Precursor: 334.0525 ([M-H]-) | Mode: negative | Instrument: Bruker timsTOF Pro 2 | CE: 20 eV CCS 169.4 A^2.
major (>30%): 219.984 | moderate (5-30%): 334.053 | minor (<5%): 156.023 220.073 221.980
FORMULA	C13H18ClNO5S
PRECURSOR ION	C13H17ClNO5S-
SMILES	COc1ccc(Cl)c(S(=O)(=O)NCC(C(=O)O)C(C)C)c1
